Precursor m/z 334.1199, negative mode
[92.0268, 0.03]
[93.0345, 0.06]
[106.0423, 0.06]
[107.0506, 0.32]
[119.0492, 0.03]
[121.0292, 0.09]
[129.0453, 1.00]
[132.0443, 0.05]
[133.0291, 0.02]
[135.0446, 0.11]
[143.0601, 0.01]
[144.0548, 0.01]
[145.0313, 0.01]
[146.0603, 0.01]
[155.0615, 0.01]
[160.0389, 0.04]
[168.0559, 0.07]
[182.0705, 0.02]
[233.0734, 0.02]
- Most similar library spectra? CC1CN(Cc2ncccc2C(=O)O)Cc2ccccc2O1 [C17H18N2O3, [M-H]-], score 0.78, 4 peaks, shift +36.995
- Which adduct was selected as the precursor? [M-H]-
- How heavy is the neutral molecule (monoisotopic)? 335.1270
- Formula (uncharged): C19H17N3O3
- Which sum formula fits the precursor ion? C19H16N3O3-
- Top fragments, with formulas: 135.0446 C8H7O2-, 129.0453 C8H5N2-, 107.0506 C7H7O-
- Which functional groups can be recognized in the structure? amide, phenol, benzene ring, pyridine, morpholine
- Please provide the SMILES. O=C(c1ccnc2ccncc12)N1CCOC(c2cccc(O)c2)C1
- Which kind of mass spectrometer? Bruker timsTOF Pro 2
- CE: 60 eV
- CCS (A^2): 188.5
